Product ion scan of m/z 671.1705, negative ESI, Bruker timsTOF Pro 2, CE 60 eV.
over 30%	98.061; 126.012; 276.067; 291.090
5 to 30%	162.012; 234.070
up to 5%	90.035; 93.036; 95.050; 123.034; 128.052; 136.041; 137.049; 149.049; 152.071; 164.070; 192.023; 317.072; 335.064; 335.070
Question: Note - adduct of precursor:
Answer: [2M-H]-
Question: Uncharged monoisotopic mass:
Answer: 336.0877
Question: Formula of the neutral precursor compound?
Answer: C16H17ClN2O4
Question: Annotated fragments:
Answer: 291.090 C15H16ClN2O2-; 126.012 C6H5ClN-; 98.061 C5H8NO-
Question: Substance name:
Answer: 1-{[1-(2-chlorophenyl)-2-oxopyrrolidin-3-yl](methyl)carbamoyl}cyclopropane-1-carboxylic acid
Question: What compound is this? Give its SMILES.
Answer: C1(=O)C(N(C)C(=O)C2(C(=O)O)CC2)CCN1c1ccccc1Cl
